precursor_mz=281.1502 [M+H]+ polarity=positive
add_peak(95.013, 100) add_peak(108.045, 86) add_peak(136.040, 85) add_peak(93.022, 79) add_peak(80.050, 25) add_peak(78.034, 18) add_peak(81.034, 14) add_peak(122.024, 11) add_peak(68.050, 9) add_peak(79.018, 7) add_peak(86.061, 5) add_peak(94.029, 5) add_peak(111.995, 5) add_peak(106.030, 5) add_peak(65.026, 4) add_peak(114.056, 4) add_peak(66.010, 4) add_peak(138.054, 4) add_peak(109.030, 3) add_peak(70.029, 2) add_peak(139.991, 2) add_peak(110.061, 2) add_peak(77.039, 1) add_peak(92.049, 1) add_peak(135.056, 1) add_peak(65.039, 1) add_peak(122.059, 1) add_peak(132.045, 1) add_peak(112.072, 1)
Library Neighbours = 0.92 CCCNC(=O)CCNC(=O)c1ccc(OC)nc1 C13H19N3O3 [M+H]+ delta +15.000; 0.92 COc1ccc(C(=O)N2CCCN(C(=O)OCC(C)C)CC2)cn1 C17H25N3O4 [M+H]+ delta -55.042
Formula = C14H20N2O4
Groups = amide, methoxy, pyridine, morpholine
Smiles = COCCC1COCCN1C(=O)c1ccc(OC)nc1
Name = 3-(2-methoxyethyl)-4-(6-methoxypyridine-3-carbonyl)morpholine
Instrument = Bruker timsTOF Pro 2
Collision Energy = 60 eV
Ccs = 163.4
